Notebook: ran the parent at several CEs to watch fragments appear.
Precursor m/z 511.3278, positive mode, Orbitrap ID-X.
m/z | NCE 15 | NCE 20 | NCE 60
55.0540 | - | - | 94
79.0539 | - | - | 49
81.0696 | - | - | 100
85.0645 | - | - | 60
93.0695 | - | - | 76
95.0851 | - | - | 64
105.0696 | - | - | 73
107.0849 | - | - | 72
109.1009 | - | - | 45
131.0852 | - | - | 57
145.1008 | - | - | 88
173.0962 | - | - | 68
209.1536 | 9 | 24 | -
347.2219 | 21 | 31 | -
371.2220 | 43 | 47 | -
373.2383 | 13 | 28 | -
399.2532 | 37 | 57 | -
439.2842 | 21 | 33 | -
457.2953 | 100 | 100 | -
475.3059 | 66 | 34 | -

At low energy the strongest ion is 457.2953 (C28H41O5+), but at high energy 81.0696 (C6H9+) outgrows it.
What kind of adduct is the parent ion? [M+H]+. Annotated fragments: 475.3059 C28H43O6+; 457.2953 C28H41O5+; 439.2842 C28H39O4+; 399.2532 C25H35O4+; 373.2383 C23H33O4+; 371.2220 C23H31O4+; 347.2219 C21H31O4+; 209.1536 C13H21O2+. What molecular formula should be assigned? C28H46O8. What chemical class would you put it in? Lipids and lipid-like molecules > Steroids and steroid derivatives > Bile acids, alcohols and derivatives. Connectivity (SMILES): CC(CC(O)C(C)(O)C1CCC2(O)C3=CC(=O)C4CC(O)C(O)CC4(C)C3CCC12C)C(C)(O)CO. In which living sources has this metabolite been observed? Chenopodium quinoa.
